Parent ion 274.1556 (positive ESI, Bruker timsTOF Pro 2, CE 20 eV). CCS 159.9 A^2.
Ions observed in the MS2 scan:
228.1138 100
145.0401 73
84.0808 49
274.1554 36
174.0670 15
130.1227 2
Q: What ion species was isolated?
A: [M+H]+
Q: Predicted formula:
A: C15H19N3O2
Q: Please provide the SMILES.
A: CCOC1CCCN(C(=O)c2n[nH]c3ccccc23)C1
